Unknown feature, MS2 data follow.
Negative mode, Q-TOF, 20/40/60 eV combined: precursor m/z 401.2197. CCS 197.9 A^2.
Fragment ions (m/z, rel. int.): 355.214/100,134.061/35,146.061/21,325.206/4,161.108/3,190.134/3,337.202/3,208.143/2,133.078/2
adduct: [M+HCOO]-
formula: C20H28N4O2
rdbe: 9
groups: amide, secondary amine, benzene ring, pyrazole
name: 3-[2-({[(2R,3S)-2-(1-ethyl-1H-pyrazol-5-yl)oxan-3-yl]methyl}amino)ethyl]benzamide
smiles: CCn1nccc1C1OCCCC1CNCCc1cccc(C(N)=O)c1
